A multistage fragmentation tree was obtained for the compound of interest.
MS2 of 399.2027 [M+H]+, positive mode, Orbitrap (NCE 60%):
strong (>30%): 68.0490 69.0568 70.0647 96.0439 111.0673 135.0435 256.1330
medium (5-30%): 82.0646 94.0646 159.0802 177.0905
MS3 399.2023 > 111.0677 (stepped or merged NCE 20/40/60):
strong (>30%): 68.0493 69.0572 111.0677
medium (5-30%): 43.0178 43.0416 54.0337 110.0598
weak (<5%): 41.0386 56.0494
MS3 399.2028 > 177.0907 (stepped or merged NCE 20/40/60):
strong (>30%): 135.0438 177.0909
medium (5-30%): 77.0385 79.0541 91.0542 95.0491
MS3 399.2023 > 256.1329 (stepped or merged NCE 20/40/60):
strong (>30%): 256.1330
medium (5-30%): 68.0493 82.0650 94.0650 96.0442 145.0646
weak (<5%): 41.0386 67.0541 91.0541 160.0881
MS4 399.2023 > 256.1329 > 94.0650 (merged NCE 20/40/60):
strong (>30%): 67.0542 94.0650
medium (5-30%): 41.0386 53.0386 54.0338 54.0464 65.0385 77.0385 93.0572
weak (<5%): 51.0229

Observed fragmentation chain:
C21H27N4O4+ -(C15H18N3O3)-> C6H9NO+
C21H27N4O4+ -(C10H14N4O2)-> C11H13O2+
C21H27N4O4+ -(C5H9N3O2)-> C16H18NO2+ -(C10H10O2)-> C6H8N+
Formula: C21H26N4O4
Smiles: CC(=O)Nc1cnn(C2CCN(C(=O)COc3cccc4c3OC(C)(C)C4)C2)c1
